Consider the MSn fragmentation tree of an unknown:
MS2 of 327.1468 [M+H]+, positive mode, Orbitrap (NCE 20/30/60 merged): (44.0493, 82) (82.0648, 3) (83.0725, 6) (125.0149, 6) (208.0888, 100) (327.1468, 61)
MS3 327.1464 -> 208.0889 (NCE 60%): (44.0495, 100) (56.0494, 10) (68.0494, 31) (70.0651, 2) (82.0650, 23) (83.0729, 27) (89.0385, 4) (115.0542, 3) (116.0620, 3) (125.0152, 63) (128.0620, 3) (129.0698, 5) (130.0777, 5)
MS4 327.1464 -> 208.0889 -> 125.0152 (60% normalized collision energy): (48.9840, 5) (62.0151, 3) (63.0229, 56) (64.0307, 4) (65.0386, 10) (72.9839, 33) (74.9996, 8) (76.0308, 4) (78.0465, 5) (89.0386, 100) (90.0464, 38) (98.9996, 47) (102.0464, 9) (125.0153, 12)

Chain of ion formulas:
C16H24ClN2O3+ -(C4H9NO3)-> C12H15ClN+ -(C5H9N)-> C7H6Cl+
What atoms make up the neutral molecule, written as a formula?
C16H23ClN2O3
Predicted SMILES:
COC(=O)NCCOC(c1cccc(Cl)c1)C1CCCNC1
